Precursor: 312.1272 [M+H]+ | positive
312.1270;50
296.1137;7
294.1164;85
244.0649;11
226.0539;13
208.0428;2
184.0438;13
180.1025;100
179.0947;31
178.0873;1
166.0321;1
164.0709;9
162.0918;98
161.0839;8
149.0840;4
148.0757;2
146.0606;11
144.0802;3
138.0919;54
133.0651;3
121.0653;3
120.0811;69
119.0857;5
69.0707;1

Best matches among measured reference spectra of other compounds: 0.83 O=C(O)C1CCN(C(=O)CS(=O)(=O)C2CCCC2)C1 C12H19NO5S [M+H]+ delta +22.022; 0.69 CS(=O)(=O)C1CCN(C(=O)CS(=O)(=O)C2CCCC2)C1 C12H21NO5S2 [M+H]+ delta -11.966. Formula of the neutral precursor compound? C15H21NO4S. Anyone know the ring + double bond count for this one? 6. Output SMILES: O=C(CS(=O)(=O)C1CCCC1)Nc1ccc(CCO)cc1. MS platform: Bruker timsTOF Pro 2. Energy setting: 20 eV. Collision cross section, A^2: 177.2.
